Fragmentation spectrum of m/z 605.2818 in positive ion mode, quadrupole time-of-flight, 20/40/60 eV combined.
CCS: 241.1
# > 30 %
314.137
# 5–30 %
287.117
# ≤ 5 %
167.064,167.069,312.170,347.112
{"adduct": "[2M+Na]+", "neutral_mass": "291.1471", "formula": "C16H21NO4", "groups": "carboxylic acid; amide; methoxy; benzene ring", "name": "2-{[1-(methoxymethyl)cyclobutyl]formamido}-3-phenylpropanoic acid", "smiles": "COCC1(C(=O)NC(Cc2ccccc2)C(=O)O)CCC1"}
